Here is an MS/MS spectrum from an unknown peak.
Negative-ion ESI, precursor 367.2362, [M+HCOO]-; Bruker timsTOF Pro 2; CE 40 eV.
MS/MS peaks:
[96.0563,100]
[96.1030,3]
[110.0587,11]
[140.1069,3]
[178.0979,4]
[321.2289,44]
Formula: C17H30N4O2
Smiles: CC(C)Cn1ccnc1CNC(=O)NC1CC(C)(C)OC1(C)C
Name: 3-{[1-(2-methylpropyl)-1H-imidazol-2-yl]methyl}-1-(2,2,5,5-tetramethyloxolan-3-yl)urea
